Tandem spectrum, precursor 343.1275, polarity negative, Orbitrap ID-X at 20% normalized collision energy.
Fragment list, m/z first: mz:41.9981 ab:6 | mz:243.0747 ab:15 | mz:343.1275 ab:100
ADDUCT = [M-H]-
FORMULA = C16H19F3N2O3
GROUPS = amide, carbamate, benzene ring, trifluoromethyl
SMILES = CC(C)(C)OC(=O)N1CC(C(=O)Nc2cccc(C(F)(F)F)c2)C1
